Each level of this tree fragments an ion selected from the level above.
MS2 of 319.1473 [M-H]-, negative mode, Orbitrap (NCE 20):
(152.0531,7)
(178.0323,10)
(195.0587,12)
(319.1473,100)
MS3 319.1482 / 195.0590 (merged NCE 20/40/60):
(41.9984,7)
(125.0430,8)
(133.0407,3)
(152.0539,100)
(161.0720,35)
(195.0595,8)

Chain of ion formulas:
C17H23N2O2S-, minus C8H12O gives C9H11N2OS-
- Give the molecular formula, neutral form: C17H24N2O2S
- Candidate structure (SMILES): NC(=O)c1c(NC(=O)CCC2CCCC2)sc2c1CCCC2
